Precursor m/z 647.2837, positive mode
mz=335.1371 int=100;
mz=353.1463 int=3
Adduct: [2M+Na]+
Formula: C18H20N2O3
Instrument: Bruker timsTOF Pro 2
Collision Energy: 40 eV
Ccs: 261.4
